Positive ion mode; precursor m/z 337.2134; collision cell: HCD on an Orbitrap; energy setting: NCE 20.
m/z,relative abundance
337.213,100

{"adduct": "[M+H]+", "formula": "C19H24N6"}
